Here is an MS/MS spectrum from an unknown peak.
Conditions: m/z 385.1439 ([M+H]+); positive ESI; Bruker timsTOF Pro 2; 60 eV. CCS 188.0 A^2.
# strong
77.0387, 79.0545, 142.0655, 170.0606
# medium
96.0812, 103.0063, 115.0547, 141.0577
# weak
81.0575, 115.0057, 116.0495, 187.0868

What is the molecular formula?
C20H21ClN4O2
Putative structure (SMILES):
O=C(Cc1ccc2cccnc2c1)NC1CC(Cn2cc(Cl)cn2)CC1O
